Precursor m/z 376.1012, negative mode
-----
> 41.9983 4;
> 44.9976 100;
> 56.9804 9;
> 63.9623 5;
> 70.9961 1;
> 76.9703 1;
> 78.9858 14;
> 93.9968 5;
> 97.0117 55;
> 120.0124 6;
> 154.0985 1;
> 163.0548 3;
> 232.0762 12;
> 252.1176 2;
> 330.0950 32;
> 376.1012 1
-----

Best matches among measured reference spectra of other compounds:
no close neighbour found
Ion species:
[M+HCOO]-
What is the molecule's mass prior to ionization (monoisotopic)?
331.1024
Candidate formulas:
C11H15F2N7OS (+0.9 ppm), C13H21N3O3S2 (+1.7 ppm), C12H23ClFNO4S (+2.9 ppm), C12H17F4NO5 (-3.9 ppm); 35 CHNOPSFCl formulas within 5 ppm
What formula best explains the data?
C13H21N3O3S2
Exercise: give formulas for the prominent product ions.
330.0950 C13H20N3O3S2-; 232.0762 C8H14N3O3S-; 120.0124 C3H6NO2S-; 97.0117 C5H5S-; 93.9968 CH4NO2S-; 78.9858 CH3O2S-; 63.9623 O2S-; 41.9983 CNO-
Give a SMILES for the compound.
Cc1csc(C(=O)NCCN2CCN(S(C)(=O)=O)CC2)c1
Instrument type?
Orbitrap ID-X, MSn scans merged into one pseudo-MS2
Energy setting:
NCE 15/20/40/60 merged
